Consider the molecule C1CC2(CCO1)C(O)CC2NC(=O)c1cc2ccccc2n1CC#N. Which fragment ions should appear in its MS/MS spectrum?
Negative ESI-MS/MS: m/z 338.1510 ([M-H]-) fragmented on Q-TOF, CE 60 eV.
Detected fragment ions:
ProductMz: 116.0493,155.0629,153.0441,227.1331,65.0248
abundance: 100,50,7,3,2
ann: C8H6N-,C10H7N2-,C10H5N2-,-,-
Collision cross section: 194.9
